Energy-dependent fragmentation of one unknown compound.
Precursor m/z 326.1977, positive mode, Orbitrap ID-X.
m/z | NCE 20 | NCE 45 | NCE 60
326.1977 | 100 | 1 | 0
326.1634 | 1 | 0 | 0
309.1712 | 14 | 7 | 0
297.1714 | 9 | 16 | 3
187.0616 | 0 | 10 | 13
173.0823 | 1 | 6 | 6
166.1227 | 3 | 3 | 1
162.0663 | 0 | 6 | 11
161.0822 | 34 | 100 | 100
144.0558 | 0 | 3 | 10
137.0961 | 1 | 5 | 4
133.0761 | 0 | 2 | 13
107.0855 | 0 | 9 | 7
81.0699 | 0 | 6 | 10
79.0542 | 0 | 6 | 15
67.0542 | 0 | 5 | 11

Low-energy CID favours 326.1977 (C18H24N5O+), whereas high-energy CID favours 161.0822 (C8H9N4+).
- Precursor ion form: [M+H]+
- Write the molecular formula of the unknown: C18H23N5O
- Proposed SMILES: O=C(CC1CNC2CCCCC12)Nc1cncc(-c2ccn[nH]2)c1
